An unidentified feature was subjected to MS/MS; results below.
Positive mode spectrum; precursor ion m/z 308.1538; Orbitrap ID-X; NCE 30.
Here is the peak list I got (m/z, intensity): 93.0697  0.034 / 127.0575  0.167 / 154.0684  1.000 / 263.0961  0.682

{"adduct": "[M+H]+", "formula": "C14H21N5OS", "smiles": "c1(CNc2[nH]ncc2C(=O)N(C)C)ncc(C(C)(C)C)s1"}
